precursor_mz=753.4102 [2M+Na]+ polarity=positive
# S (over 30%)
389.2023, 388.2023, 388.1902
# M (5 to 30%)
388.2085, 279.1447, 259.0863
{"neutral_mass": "365.2103", "formula": "C22H27N3O2", "groups": "amide, tertiary amine, benzene ring", "smiles": "O=C(CN1CCCCCC1)Nc1ccccc1C(=O)NCc1ccccc1", "instrument": "Bruker timsTOF Pro 2", "collision_energy": "20/40/60 eV combined", "ccs": "284.2"}
